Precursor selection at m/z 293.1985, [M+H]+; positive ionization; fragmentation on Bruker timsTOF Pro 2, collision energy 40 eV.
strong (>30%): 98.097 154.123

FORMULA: C15H24N4O2
GROUPS: amide, piperidine, pyrazole
SMILES: CCC(=O)Nc1cnn(CC2CCCCN2C(=O)CC)c1
